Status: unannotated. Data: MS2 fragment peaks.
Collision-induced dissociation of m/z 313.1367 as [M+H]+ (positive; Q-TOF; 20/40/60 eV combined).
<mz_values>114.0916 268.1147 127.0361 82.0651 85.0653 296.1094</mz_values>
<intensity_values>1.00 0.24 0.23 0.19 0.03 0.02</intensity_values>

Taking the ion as [M+H]+, the neutral mass is 313.1367 - 1.0073 = 312.1294 Da.
Formula: C15H18F2N2O3, +2.8 ppm, RDBE 7 (one of 39 candidates at 10 ppm).
Formulas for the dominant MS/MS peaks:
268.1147 C14H16F2NO2+, loss of formamide (or NH3 + CO) (CH3NO)
127.0361 C7H5F2+, loss of C8H14N2O3
114.0916 C6H12NO+, loss of C9H7F2NO2
85.0653 C5H9O+, loss of C10H10F2N2O2
82.0651 C5H8N+, loss of C10H11F2NO3
Match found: C15H18F2N2O3 / COCC1(C(N)=O)CCCN1C(=O)Cc1ccc(F)cc1F
